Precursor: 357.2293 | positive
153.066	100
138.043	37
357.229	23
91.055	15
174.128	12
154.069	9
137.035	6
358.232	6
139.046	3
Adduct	[M+H]+
Candidate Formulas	C20H28N4O2 (+2.2 ppm), C17H32ClF3N2 (+4.0 ppm), C13H25FN10O (+6.6 ppm), C13H33FN6S2 (+7.9 ppm), C16H24N10 (+9.8 ppm); 35 CHNOPSFCl formulas within 10 ppm
Formula	C20H28N4O2
Rdbe	9
Smiles	COc1c(C(=O)N(C)C2CCN(Cc3ccccc3)CC2)c(C)nn1C
Name	N-(1-benzylpiperidin-4-yl)-5-methoxy-N,1,3-trimethyl-1H-pyrazole-4-carboxamide
Instrument	Bruker timsTOF Pro 2
Collision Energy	20/40/60 eV combined
Ccs	185.1
